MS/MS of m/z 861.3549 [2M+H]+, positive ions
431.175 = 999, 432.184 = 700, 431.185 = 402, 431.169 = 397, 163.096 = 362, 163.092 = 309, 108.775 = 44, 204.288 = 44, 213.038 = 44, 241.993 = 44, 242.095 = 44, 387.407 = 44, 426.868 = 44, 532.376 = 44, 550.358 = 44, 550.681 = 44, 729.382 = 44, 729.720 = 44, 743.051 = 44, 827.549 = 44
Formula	C23H27FN2O3S
Fragments	163.092 C11H12F+
Name	2-[1-(3-fluorophenyl)cyclopentanecarbonyl]-N,N-dimethyl-1,2,3,4-tetrahydroisoquinoline-5-sulfonamide
Smiles	CN(C)S(=O)(=O)c1cccc2c1CCN(C(=O)C1(c3cccc(F)c3)CCCC1)C2
Instrument	Bruker timsTOF Pro 2
Collision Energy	60 eV
Ccs	268.4
